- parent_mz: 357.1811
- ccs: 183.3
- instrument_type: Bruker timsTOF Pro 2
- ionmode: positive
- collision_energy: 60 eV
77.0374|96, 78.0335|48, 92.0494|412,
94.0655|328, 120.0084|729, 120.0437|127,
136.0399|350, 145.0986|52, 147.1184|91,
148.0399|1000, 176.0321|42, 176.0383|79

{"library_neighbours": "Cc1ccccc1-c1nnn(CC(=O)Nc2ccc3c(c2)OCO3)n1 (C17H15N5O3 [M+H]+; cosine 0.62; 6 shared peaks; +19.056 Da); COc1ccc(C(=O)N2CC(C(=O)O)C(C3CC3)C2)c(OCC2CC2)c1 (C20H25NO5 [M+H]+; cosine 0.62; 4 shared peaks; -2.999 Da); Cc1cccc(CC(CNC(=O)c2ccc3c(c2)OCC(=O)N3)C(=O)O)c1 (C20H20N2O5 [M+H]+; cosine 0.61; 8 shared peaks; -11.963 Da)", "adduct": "[M+H]+", "formula": "C20H24N2O4", "smiles": "Cc1cc(C)c(CCNC(=O)COC(=O)c2ccc(C)[nH]c2=O)c(C)c1", "name": "{[2-(2,4,6-trimethylphenyl)ethyl]carbamoyl}methyl 6-methyl-2-oxo-1,2-dihydropyridine-3-carboxylate"}
